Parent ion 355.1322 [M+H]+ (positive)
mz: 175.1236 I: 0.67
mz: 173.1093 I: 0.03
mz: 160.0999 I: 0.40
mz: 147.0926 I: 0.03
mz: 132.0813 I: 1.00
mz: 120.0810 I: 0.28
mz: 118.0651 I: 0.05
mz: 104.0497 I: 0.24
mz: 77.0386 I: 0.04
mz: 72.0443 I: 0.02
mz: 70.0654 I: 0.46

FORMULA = C19H19ClN4O
FRAGMENTS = 175.1236 C11H15N2+; 160.0999 C10H12N2+; 132.0813 C9H10N+; 120.0810 C8H10N+; 118.0651 C8H8N+; 104.0497 C7H6N+; 77.0386 C6H5+; 70.0654 C4H8N+
DIAGNOSTIC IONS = 77.0386 = phenyl
SMILES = N#Cc1ccc(NC(=O)CN2CCN(c3ccccc3)CC2)cc1Cl
INSTRUMENT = Bruker timsTOF Pro 2
COLLISION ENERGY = 40 eV
CCS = 190.4
